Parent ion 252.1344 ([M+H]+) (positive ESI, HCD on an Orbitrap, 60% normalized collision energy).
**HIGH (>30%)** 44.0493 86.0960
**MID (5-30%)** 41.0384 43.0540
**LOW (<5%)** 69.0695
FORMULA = C12H17N3O3
SMILES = CC(C)CC(N)C(=O)Nc1ccc([N+](=O)[O-])cc1
